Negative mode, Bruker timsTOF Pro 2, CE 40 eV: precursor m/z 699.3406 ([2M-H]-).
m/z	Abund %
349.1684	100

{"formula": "C20H22N4O2", "precursor_ion": "C40H43N8O4-", "fragments": "349.1684 C20H21N4O2-", "rdbe": "12"}
